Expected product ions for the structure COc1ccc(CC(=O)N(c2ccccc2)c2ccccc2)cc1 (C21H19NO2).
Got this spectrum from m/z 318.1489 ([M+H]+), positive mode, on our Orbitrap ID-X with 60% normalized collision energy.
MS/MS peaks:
65.038   3 C5H5+; 91.054   2 C7H7+; 92.049   44 C6H6N+; 95.049   2 C6H7O+; 121.064   100 C8H9O+; 170.096   22 C12H12N+
